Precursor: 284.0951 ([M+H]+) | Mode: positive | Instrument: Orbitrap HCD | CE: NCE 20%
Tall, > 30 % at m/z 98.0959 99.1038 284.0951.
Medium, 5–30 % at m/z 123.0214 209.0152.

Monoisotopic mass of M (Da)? 283.0878
Precursor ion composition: C13H18NO4S+
Fragment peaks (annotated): 99.1038 C6H13N+; 98.0959 C6H12N+
m/z 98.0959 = C6H12N+
Precursor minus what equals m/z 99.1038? C7H5O4S
Q: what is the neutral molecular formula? C13H17NO4S
Unsaturation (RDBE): 6
Substructures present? carboxylic acid, sulfonamide, benzene ring, piperidine
Structure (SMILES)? CC1CCN(S(=O)(=O)c2ccc(C(=O)O)cc2)CC1
